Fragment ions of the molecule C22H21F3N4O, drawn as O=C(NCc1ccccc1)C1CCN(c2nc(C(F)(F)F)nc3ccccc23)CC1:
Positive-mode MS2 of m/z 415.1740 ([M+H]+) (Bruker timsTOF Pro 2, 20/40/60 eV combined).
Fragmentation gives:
Tall: 91.0543 / 226.0591 / 415.1738 | Medium: 206.0531 / 280.1060 / 308.1007
